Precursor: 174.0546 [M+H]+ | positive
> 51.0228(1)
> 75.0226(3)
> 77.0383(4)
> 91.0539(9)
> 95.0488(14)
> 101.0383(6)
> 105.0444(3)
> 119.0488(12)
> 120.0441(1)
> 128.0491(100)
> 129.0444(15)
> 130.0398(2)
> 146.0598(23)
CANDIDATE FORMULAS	C10H7NO2 (-2.1 ppm), C5H8ClN5 (+2.9 ppm)
FORMULA	C10H7NO2
PRECURSOR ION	C10H8NO2+
SMILES	O=C(O)c1nccc2ccccc12
NAME	Isoquinoline-1-carboxylic acid
INSTRUMENT	Orbitrap ID-X
COLLISION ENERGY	NCE 60
